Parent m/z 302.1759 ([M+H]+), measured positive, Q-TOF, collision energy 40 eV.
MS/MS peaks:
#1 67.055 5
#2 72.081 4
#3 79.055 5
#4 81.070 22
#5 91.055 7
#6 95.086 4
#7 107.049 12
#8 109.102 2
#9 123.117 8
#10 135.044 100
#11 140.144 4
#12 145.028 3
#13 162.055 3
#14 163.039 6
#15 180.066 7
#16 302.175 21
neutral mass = 301.1678
precursor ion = C18H24NO3+
formula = C18H23NO3
rdbe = 8
groups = carboxylic acid; amide; benzene ring; pyrrolidine
smiles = CC1(C)CN(C(=O)Cc2ccc(C(=O)O)cc2)C2CCCC21
name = rac-4-{2-[(3aR,6aR)-3,3-dimethyl-octahydrocyclopenta[b]pyrrol-1-yl]-2-oxoethyl}benzoic acid
